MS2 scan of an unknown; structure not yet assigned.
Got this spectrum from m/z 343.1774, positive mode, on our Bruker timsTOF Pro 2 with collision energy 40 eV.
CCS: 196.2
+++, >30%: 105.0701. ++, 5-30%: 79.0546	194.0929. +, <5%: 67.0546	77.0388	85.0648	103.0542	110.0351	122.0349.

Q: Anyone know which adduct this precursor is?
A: [M+H]+
Q: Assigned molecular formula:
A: C18H22N4O3
Q: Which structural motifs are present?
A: amide; benzene ring; pyrazole
Q: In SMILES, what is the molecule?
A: Cc1ccccc1CNC(=O)C(=O)Nc1cnn(CC2CCCO2)c1
